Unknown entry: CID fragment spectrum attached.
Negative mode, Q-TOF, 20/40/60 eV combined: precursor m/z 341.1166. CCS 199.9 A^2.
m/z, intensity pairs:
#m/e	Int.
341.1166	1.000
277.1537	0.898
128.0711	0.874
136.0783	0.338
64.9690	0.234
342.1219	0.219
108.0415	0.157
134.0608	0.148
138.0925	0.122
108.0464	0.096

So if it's [M-H]-, the molecule itself is 341.1166 + 1.0073 = 342.1239 Da.
formula_candidates=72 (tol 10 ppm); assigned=C15H22N2O5S; error=-3.1 ppm; rdbe=6
Subformula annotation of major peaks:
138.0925 C8H12NO-, loss of C7H9NO4S
134.0608 C8H8NO-, loss of C7H13NO4S
128.0711 C6H10NO2-, loss of C9H11NO3S
108.0464 C6H6NO-, loss of C9H15NO4S
64.9690 HO2S-, loss of C15H20N2O3
Pieces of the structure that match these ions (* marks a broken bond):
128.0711 *N(*)C(=O)C1CCOCC1
Result: N-[(furan-2-yl)methyl]-1-[1-(oxane-4-carbonyl)azetidin-3-yl]methanesulfonamide | C15H22N2O5S | O=C(C1CCOCC1)N1CC(CS(=O)(=O)NCc2ccco2)C1
Closely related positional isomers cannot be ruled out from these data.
